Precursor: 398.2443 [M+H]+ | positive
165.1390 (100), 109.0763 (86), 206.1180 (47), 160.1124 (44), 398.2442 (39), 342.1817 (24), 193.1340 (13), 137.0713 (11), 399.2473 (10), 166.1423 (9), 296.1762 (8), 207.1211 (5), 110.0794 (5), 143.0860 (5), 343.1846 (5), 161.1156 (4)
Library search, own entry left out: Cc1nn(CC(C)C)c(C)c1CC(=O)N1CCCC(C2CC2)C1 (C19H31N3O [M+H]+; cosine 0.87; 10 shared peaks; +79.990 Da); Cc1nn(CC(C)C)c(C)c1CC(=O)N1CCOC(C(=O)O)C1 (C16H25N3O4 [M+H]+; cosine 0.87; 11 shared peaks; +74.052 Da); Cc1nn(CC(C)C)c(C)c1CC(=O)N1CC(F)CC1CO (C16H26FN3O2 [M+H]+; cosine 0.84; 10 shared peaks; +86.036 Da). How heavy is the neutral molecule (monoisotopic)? 397.2365. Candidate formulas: C23H31N3O3 (+1.2 ppm), C23H31F4N (-5.6 ppm), C18H37F2N3S2 (-6.7 ppm); 48 CHNOPSFCl formulas within 10 ppm. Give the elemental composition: C23H31N3O3. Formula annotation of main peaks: 342.1817 C19H24N3O3+, 296.1762 C18H22N3O+, 206.1180 C12H16NO2+, 193.1340 C11H17N2O+, 165.1390 C10H17N2+, 160.1124 C11H14N+, 137.0713 C7H9N2O+, 109.0763 C6H9N2+. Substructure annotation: carboxylic acid; amide; benzene ring; piperidine; pyrazole. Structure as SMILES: Cc1nn(CC(C)C)c(C)c1CC(=O)N1CCC(C(=O)O)(c2ccccc2)CC1. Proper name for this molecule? 1-{2-[3,5-dimethyl-1-(2-methylpropyl)-1H-pyrazol-4-yl]acetyl}-4-phenylpiperidine-4-carboxylic acid. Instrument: Bruker timsTOF Pro 2. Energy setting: 40 eV. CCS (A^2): 207.6.
